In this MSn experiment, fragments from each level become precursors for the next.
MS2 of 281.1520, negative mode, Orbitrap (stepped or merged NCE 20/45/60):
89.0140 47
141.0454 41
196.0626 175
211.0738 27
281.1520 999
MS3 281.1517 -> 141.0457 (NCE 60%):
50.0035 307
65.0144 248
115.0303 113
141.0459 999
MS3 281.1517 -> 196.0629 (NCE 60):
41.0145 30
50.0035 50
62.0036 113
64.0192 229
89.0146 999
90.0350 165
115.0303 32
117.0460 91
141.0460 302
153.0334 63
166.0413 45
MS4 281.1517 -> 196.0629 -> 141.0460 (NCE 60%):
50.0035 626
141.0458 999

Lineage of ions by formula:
C15H17N6- -(C5H11N)-> C10H6N5- -(CHN3)-> C9H5N2-
Q: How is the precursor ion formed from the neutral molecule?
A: [M-H]-
Q: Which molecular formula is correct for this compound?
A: C15H18N6
Q: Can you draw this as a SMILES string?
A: n12nc(NC(CC)CC)ccc1nnc2-c1ccccn1
